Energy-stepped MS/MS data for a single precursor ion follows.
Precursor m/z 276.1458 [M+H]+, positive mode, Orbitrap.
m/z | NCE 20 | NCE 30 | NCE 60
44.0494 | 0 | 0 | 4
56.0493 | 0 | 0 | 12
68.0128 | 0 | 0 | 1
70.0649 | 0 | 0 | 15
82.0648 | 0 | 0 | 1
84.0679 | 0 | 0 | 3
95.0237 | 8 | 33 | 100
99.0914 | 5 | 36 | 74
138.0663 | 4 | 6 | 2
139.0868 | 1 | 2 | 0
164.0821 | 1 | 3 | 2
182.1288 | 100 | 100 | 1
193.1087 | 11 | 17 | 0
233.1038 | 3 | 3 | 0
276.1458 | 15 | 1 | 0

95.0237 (C4H3N2O+) becomes the base peak at high energy, while 182.1288 (C9H16N3O+) holds that role at low energy.
{"fragments": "193.1087 C9H13N4O+; 182.1288 C9H16N3O+; 99.0914 C5H11N2+; 95.0237 C4H3N2O+; 70.0649 C4H8N+; 56.0493 C3H6N+", "formula": "C13H17N5O2", "smiles": "Cc1cc(CN2CCN(C(=O)c3cn[nH]c3)CC2)no1"}
